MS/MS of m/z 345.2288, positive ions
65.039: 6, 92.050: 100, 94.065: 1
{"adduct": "[M+H]+", "formula": "C19H28N4O2", "groups": "alcohol, tertiary amine, pyridine, pyrazole", "name": "2-({[(2R,3S)-2-(1-ethyl-1H-pyrazol-4-yl)oxan-3-yl]methyl}[(pyridin-3-yl)methyl]amino)ethan-1-ol", "smiles": "CCn1cc(C2OCCCC2CN(CCO)Cc2cccnc2)cn1", "instrument": "Bruker timsTOF Pro 2", "collision_energy": "60 eV", "ccs": "177.9"}
